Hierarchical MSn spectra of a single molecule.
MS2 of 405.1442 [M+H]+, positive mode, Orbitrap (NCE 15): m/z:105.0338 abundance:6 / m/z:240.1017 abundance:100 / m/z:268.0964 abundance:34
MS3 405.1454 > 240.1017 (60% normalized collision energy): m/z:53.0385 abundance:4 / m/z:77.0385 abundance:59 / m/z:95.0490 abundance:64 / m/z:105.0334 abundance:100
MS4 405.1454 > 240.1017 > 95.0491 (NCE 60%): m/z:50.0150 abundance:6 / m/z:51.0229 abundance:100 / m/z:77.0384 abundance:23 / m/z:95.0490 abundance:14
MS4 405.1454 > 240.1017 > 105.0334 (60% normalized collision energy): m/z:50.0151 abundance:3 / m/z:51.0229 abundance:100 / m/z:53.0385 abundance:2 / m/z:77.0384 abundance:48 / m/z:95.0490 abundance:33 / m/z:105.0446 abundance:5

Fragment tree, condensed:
C23H21N2O5+ -(C8H7NO3)-> C15H14NO2+ -(C9H7NO)-> C6H7O+
C23H21N2O5+ -(C8H7NO3)-> C15H14NO2+ -(C8H9NO)-> C7H5O+
FORMULA	C23H20N2O5
CLASS	Carboxylic acids and derivatives / Amino acids, peptides, and analogues
SMILES	O=C(O)c1ccc(NC(=O)C(Cc2ccc(O)cc2)NC(=O)c2ccccc2)cc1
NAME	bentiromide
